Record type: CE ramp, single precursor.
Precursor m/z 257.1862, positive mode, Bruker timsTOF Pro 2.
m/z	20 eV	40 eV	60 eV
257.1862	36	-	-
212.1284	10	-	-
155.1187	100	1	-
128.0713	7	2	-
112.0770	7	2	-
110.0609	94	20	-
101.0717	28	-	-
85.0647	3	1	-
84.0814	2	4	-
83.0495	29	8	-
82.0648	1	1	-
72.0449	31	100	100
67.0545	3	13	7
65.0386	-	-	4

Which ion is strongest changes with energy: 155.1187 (C8H15N2O+) at the low end, 72.0449 (C3H6NO+) at the high end.
{"adduct": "[M+H]+", "fragments": "155.1187 C8H15N2O+, 110.0609 C6H8NO+, 101.0717 C4H9N2O+, 83.0495 C5H7O+, 72.0449 C3H6NO+, 67.0545 C5H7+", "formula": "C13H24N2O3", "smiles": "CN(C)C(=O)N1CCC(OCC2CCOC2)CC1"}
